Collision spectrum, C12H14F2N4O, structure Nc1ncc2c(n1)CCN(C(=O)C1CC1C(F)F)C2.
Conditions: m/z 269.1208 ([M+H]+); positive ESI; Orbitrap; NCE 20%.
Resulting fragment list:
m/z=269.1209 height=100 assignment=C12H15F2N4O+; m/z=122.0713 height=14 assignment=C6H8N3+; m/z=134.0713 height=7 assignment=C7H8N3+; m/z=151.0979 height=5 assignment=C7H11N4+
